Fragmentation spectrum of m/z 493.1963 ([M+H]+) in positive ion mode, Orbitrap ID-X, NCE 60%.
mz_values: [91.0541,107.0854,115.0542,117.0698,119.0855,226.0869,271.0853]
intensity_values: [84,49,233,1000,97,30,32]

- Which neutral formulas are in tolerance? C28H27ClF2N4 (-0.4 ppm), C27H28N2O7 (-1.3 ppm), C20H25F5N6O3 (-3.7 ppm); 165 CHNOPSFCl formulas within 5 ppm
- What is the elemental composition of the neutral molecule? C27H28N2O7
- Molecular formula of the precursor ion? C27H29N2O7+
- m/z 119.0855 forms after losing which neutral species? C18H18N2O7
